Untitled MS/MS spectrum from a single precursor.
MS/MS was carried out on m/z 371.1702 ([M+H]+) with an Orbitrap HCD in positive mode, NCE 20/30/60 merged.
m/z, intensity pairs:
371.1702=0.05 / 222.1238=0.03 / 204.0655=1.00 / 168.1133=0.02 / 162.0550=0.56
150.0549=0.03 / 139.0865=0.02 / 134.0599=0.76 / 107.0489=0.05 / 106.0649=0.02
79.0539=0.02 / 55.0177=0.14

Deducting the [M+H]+ adduct from the precursor gives 371.1702 - 1.0073 = 370.1629 Da.
We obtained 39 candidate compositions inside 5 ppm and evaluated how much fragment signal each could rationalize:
C13H23N8O3P -0.4 ppm, 100%
C14H23ClN8O2 -0.9 ppm, 100%
C12H19FN10O3 +1.0 ppm, 100%
C19H22N4O4 -3.2 ppm, 100%
Parsimony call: C19H22N4O4 (-3.2 ppm, RDBE 11) beats C13H23N8O3P, which covers the fragments equally but needs more heteroatom kinds.
Identify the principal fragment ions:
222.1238 C11H16N3O2+, loss of C8H7NO2
204.0655 C11H10NO3+, loss of C8H13N3O
162.0550 C9H8NO2+, loss of C10H15N3O2
134.0599 C8H8NO+, loss of C11H15N3O3
107.0489 C7H7O+, loss of C12H16N4O3
55.0177 C3H3O+, loss of C16H20N4O3
Which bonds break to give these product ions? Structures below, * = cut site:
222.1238 *CCC(=O)N1CCCC(c2nc(C)no2)C1
204.0655 *C(=O)CCN1C(=O)COc2ccccc21
162.0550 *CN1C(=O)COc2ccccc21
107.0489 *COc1ccccc1*
Record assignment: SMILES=Cc1noc(C2CCCN(C(=O)CCN3C(=O)COc4ccccc43)C2)n1; formula=C19H22N4O4
